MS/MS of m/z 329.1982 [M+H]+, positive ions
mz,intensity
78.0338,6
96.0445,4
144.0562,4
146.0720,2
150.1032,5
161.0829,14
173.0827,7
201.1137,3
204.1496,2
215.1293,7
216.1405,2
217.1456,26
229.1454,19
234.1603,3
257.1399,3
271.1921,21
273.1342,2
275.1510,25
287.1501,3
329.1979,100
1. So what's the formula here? C18H24N4O2
2. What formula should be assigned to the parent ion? C18H25N4O2+
3. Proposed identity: N-[3-tert-butyl-1-(pyridin-2-yl)-1H-pyrazol-5-yl]-2-(cyclopropylmethoxy)acetamide
4. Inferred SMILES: CC(C)(C)c1cc(NC(=O)COCC2CC2)n(-c2ccccn2)n1
5. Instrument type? Bruker timsTOF Pro 2
6. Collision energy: stepped 20/40/60 eV
7. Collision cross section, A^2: 185.3
